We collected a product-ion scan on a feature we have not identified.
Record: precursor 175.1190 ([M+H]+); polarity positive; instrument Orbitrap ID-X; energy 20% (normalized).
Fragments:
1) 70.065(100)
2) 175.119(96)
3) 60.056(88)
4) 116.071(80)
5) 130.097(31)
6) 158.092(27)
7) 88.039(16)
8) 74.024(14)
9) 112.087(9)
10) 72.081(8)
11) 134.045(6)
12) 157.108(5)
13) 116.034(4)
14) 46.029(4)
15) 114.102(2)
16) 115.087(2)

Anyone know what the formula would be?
C6H14N4O2
2D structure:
NC(N)=NCCCC(N)C(=O)O
Molecule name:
Arginine
